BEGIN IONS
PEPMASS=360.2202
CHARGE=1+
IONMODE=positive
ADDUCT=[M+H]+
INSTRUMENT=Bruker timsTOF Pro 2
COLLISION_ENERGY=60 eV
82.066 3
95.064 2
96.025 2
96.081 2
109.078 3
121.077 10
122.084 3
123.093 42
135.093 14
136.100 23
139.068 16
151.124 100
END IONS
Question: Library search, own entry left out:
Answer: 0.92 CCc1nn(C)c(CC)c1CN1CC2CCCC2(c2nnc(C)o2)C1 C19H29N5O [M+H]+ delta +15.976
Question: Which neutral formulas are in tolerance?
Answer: C10H29N7O7 (+0.2 ppm), C19H26FN5O (+2.2 ppm), C19H34FNS2 (+3.5 ppm); 28 CHNOPSFCl formulas within 10 ppm
Question: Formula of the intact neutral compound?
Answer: C19H26FN5O
Question: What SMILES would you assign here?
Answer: CCc1nn(C)c(CC)c1CC(=O)N1CCN(c2ccc(F)cn2)CC1
